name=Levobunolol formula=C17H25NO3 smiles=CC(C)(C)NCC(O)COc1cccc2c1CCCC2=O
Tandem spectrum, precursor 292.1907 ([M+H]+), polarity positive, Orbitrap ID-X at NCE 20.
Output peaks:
- 57.0698: 3 (C4H9+)
- 74.0599: 4 (C3H8NO+)
- 189.0909: 2 (C12H13O2+)
- 201.0908: 9 (C13H13O2+)
- 236.1277: 100 (C13H18NO3+)
- 292.1903: 34 (C17H26NO3+)
